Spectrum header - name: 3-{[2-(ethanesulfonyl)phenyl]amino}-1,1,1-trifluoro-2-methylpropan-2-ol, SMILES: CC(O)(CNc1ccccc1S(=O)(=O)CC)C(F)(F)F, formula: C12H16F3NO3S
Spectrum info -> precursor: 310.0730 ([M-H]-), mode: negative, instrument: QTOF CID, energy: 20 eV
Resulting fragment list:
68.996|3.3 "CF3-"
93.002|36.0 "C2H5O2S-"
148.077|3.5 "C9H10NO-"
196.045|2.7
212.039|20.3 "C9H10NO3S-"
222.060|2.2 "C11H12NO2S-"
240.070|100.0 "C11H14NO3S-"
310.073|2.9 "C12H15F3NO3S-"
